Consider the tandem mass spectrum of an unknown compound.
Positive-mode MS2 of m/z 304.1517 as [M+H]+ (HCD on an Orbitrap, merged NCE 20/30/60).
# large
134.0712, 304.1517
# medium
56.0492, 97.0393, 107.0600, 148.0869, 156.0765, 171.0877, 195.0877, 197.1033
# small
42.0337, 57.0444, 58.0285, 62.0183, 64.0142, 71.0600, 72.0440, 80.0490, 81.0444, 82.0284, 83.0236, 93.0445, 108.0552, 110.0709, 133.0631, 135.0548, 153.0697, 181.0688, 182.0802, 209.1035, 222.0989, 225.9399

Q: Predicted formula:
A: C13H17N7O2
Q: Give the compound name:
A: 4,6-dimethoxy-N-methyl-N-[1-(pyrazin-2-yl)azetidin-3-yl]-1,3,5-triazin-2-amine
Q: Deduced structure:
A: c1cnc(N2CC(N(C)c3nc(OC)nc(OC)n3)C2)cn1
